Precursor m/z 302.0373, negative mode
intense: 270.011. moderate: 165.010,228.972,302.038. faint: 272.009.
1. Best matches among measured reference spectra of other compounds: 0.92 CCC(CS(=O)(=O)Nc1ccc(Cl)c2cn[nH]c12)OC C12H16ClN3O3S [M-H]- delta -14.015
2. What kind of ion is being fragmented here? [M-H]-
3. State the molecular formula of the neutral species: C11H14ClN3O3S
4. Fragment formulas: 270.011 C10H9ClN3O2S-
5. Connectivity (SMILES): c1c(Cl)cc2cn[nH]c2c1NS(=O)(=O)CC(C)OC
6. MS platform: Bruker timsTOF Pro 2
7. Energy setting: 20 eV
8. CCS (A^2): 161.9
